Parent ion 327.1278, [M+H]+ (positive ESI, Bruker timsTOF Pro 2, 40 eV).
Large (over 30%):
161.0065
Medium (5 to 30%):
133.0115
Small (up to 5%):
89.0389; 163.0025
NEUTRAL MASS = 326.1201
PRECURSOR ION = C17H19N4OS+
FRAGMENTS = 161.0065 C9H5OS+; 133.0115 C8H5S+
FORMULA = C17H18N4OS
RDBE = 11
GROUPS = amide; benzene ring; piperazine; thiophene; pyrazole
SMILES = Cn1cc(N2CCN(C(=O)c3cc4ccccc4s3)CC2)cn1
